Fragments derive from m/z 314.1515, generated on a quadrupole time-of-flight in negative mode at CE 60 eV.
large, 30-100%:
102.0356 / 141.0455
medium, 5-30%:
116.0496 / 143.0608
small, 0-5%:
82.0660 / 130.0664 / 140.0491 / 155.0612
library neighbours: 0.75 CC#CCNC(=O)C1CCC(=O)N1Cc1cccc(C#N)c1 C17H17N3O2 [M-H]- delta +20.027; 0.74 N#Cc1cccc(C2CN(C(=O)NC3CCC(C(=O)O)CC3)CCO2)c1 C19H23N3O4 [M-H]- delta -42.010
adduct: [M-H]-
formula: C17H21N3O3
fragments: 143.0608 C9H7N2-; 141.0455 C9H5N2-; 130.0664 C9H8N-; 116.0496 C8H6N-; 102.0356 C7H4N-
smiles: C1CN(C2(C(=O)O)CCOC2)CCN1Cc1cccc(C#N)c1
